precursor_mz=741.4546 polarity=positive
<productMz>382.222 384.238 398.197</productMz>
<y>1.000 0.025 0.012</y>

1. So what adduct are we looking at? [2M+Na]+
2. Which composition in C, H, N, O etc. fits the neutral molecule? C19H29N5O2
3. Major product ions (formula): 382.222 C19H29N5NaO2+
4. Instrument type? Bruker timsTOF Pro 2
5. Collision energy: 20 eV
6. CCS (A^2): 267.4
